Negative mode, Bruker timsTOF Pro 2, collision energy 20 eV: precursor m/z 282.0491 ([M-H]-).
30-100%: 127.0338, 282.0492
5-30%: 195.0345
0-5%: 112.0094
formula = C10H13N5OS2
fragments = 127.0338 C5H7N2S-; 112.0094 C4H4N2S-
smiles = CCc1nnc(NC(=O)N(C)Cc2cscn2)s1
